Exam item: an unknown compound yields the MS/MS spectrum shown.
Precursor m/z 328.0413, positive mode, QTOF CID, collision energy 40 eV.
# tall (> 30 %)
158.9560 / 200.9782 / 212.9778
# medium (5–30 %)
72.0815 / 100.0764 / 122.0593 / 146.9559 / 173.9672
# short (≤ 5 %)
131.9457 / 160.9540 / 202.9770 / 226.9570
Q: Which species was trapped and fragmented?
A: [M+H]+
Q: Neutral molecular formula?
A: C11H14BrN5O2
Q: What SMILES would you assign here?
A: CC1CNCC(c2nc(Cn3cc(Br)cn3)no2)O1
